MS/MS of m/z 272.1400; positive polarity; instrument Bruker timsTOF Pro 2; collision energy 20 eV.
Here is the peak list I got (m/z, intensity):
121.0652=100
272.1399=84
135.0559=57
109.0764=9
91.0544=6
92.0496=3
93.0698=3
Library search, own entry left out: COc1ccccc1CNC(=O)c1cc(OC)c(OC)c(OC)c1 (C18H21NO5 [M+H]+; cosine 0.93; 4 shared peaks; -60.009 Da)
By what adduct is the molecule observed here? [M+H]+
Determine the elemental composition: C15H17N3O2
Can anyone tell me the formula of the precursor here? C15H18N3O2+
Neutral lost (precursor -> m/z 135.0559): C8H11NO
Molecular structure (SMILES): COc1ccccc1CNC(=O)NCc1cccnc1
